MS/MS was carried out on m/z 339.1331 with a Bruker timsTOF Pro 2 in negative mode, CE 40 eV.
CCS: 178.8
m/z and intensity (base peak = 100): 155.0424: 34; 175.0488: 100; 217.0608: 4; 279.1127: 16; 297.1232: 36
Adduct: [M-H]-
Neutral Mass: 340.1399
Precursor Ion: C17H18F3N2O2-
Fragments: 297.1232 C15H16F3N2O-, 279.1127 C15H14F3N2-, 217.0608 C9H8F3N2O-, 175.0488 C7H6F3N2-, 155.0424 C7H5F2N2-
Neutral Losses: C2H2O (ketene) to 297.1232
Formula: C17H19F3N2O2
Rdbe: 8
Groups: amide, benzene ring, trifluoromethyl
Smiles: CC(=O)Nc1ccc(C(F)(F)F)cc1NC(=O)C1CC2CCC1C2
